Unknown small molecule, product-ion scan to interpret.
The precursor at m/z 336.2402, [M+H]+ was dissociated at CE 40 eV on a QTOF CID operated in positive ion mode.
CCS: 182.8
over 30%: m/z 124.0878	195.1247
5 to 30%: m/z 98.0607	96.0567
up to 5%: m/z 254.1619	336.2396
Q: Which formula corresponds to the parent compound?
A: C17H29N5O2
Q: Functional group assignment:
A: amide, tertiary amine, morpholine
Q: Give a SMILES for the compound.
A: CCn1cnnc1C1CN(CC(=O)N(C)C2CCCCC2)CCO1
